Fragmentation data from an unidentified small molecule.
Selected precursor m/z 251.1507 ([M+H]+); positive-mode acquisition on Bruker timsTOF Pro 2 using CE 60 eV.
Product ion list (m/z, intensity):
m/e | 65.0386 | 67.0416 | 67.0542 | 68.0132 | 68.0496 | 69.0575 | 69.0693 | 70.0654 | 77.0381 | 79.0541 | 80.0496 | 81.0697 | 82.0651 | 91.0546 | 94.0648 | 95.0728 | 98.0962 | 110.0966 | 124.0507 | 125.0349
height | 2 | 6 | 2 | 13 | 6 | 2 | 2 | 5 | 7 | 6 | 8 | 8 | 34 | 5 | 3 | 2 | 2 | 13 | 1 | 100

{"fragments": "125.0349 C5H5N2O2+, 110.0966 C7H12N+, 82.0651 C5H8N+", "diagnostic_ions": "70.0654 = pyrrolinium (proline/pyrrolidine immonium)", "formula": "C12H18N4O2", "rdbe": "6", "groups": "amide; phenol; secondary amine; pyrrolidine; pyrazole", "smiles": "Cn1nc(C(=O)NC2CCNC23CCC3)cc1O"}
